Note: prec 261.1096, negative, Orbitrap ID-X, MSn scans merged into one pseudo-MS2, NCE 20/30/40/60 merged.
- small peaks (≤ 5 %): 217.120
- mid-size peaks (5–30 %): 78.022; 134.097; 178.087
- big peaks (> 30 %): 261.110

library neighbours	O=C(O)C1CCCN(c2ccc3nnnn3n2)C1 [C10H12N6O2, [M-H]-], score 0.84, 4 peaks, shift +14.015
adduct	[M-H]-
formula	C11H14N6O2
fragments	217.120 C10H13N6-
neutral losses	CO2 (carbon dioxide) to 217.120
smiles	O=C(O)CC1CCCN(c2ccc3nnnn3n2)C1
